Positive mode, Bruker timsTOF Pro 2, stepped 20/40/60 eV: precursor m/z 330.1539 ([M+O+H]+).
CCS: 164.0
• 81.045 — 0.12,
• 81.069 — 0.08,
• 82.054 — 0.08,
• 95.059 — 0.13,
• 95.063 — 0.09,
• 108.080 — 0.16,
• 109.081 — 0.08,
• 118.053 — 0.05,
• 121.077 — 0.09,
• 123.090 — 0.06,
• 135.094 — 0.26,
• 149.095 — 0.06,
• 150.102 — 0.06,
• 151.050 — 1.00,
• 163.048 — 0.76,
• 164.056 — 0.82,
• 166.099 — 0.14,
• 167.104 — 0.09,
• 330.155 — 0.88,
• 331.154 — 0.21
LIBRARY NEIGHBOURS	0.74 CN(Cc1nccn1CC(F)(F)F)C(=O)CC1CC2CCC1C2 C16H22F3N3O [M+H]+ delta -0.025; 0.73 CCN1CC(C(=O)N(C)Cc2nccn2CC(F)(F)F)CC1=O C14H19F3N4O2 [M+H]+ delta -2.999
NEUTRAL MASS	313.1514
CANDIDATE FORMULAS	C10H24ClN5O4 (+0.1 ppm), C14H18F3N5 (+0.9 ppm), C19H23NOS (+5.3 ppm), C13H26Cl2FN3 (+9.3 ppm); 25 CHNOPSFCl formulas within 10 ppm
FORMULA	C14H18F3N5
FRAGMENTS	163.048 C6H6F3N2+; 151.050 C5H6F3N2+; 150.102 C8H12N3+; 108.080 C7H10N+; 95.059 C5H7N2+; 82.054 C4H6N2+
GROUPS	tertiary amine; pyrrolidine; imidazole; pyrazole; trifluoromethyl
NAME	1-methyl-4-(1-{[1-(2,2,2-trifluoroethyl)-1H-imidazol-2-yl]methyl}pyrrolidin-2-yl)-1H-pyrazole
SMILES	Cn1cc(C2CCCN2Cc2nccn2CC(F)(F)F)cn1
